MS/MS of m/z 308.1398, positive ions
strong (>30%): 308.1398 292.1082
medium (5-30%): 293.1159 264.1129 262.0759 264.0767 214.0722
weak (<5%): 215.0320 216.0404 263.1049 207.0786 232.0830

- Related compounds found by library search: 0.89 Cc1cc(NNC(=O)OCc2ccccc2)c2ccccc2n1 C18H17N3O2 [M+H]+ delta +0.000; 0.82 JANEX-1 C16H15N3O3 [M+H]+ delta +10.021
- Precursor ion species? [M+H]+
- Formulas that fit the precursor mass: C10H19ClFN7O (+0.5 ppm), C18H17N3O2 (+1.5 ppm), C13H20F3N3S (-1.6 ppm), C15H18FN3O3 (-2.3 ppm), C16H22NO3P (-3.9 ppm); 18 CHNOPSFCl formulas within 5 ppm
- What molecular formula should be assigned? C18H17N3O2
- Parent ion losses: CH3 (a methyl radical) to 293.1159
- functional_groups: methoxy, aniline nitrogen, benzene ring
- Name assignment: 4-(3,4-dimethoxyphenyl)-1,2-dihydroimidazo[1,2-a]quinoxaline
- What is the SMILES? COc1ccc(C2=Nc3ccccc3N3CCN=C23)cc1OC
- Which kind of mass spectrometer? Orbitrap ID-X
- CE: stepped or merged NCE 20/45/60
